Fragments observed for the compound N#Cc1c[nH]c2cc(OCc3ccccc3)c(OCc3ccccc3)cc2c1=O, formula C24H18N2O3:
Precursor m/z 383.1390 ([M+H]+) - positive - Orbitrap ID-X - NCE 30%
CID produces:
mz,intensity
91.054,999
181.101,218
383.139,117
291.077,95
203.045,43
292.084,35
166.078,22
215.045,21
